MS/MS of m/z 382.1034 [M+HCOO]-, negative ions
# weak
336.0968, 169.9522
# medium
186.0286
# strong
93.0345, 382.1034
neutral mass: 337.1038
formula: C16H14F3N3O2
precursor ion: C17H15F3N3O4-
name: 1-phenoxy-3-[3-(trifluoromethyl)-1H-pyrazolo[4,3-c]pyridin-1-yl]propan-2-ol
smiles: OC(COc1ccccc1)Cn1nc(C(F)(F)F)c2cnccc21
instrument: Bruker timsTOF Pro 2
collision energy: 20/40/60 eV combined
ccs: 181.7
